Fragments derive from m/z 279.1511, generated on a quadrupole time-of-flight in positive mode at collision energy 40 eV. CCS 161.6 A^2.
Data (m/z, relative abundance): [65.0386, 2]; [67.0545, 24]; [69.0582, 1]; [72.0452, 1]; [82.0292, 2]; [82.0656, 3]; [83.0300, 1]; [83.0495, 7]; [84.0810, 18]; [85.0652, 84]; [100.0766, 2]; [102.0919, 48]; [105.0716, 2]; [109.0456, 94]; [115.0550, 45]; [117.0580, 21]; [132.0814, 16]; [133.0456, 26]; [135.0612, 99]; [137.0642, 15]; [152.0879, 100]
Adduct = [M+H]+
Neutral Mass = 278.1431
Precursor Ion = C15H20FN2O2+
Fragments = 152.0879 C9H11FN+, 135.0612 C9H8F+, 133.0456 C9H6F+, 109.0456 C7H6F+, 102.0919 C5H12NO+, 85.0652 C5H9O+, 84.0810 C5H10N+, 67.0545 C5H7+
Diagnostic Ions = 109.0456 = fluorobenzyl
Formula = C15H19FN2O2
Rdbe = 7
Groups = urea; benzene ring; aryl fluoride
Smiles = C1COC(CNC(=O)NC2CC2c2ccccc2F)C1
Name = 3-[2-(2-fluorophenyl)cyclopropyl]-1-[(oxolan-2-yl)methyl]urea
